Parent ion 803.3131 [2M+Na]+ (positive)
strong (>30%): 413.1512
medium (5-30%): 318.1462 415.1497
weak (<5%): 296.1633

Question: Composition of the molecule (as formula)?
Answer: C20H26N2O4S
Question: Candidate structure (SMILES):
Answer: COc1cc2ccccc2cc1C(=O)NCC1(NS(C)(=O)=O)CCCCC1
Question: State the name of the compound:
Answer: N-[(1-methanesulfonamidocyclohexyl)methyl]-3-methoxynaphthalene-2-carboxamide
Question: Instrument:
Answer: Bruker timsTOF Pro 2
Question: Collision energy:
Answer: 60 eV
Question: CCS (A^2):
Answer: 272.3
